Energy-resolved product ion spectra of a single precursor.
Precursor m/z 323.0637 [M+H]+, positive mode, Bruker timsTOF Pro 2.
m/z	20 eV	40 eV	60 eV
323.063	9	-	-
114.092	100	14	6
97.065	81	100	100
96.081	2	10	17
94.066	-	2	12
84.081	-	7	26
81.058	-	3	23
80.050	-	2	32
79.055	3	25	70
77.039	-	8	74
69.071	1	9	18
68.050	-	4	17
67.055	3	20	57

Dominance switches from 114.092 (C6H12NO+) to 97.065 (C6H9O+) across the collision energy range.
Formula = C12H16ClFN2O3S
Name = N-[4-(aminomethyl)oxan-4-yl]-3-chloro-5-fluorobenzene-1-sulfonamide
Smiles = NCC1(NS(=O)(=O)c2cc(F)cc(Cl)c2)CCOCC1
